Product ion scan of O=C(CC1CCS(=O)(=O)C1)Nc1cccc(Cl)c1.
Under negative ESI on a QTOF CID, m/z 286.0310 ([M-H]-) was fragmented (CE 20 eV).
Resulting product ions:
64.9699 31 HO2S-
126.0115 85 C6H5ClN-
220.0536 129 C12H11ClNO-
222.0690 839 C12H13ClNO-
286.0309 999 C12H13ClNO3S-
